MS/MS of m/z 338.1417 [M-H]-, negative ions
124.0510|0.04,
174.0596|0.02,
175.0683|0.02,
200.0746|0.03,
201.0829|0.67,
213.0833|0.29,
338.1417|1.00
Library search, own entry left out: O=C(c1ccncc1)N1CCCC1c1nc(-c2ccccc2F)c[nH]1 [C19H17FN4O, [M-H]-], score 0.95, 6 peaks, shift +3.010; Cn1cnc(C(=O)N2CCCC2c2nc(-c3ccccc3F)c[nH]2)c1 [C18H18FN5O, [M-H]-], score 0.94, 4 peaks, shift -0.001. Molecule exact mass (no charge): 339.1495. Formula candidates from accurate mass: C18H18FN5O (-1.7 ppm), C12H26ClN5O2S (-1.8 ppm), C16H23FN3O2P (-6.5 ppm); 43 CHNOPSFCl formulas within 10 ppm. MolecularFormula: C18H18FN5O. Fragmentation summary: 213.0833 C13H10FN2-, 201.0829 C12H10FN2-, 124.0510 C5H6N3O-. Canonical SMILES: Cn1cc(C(=O)N2CCCC2c2nc(-c3ccccc3F)c[nH]2)cn1. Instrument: Bruker timsTOF Pro 2. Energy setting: stepped 20/40/60 eV. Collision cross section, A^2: 201.0.
